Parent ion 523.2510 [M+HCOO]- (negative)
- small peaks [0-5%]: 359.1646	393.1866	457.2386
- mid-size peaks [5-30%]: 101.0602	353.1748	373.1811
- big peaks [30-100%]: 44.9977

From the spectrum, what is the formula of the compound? C27H36F2O5. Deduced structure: C(CCC)C(=O)OCC(=O)C1C(C)CC2C3CC(F)C4=CC(=O)C=CC4(C)C3(F)C(O)CC21C. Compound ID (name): diflucortolone valerate. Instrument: Orbitrap ID-X. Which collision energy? 30% (normalized).
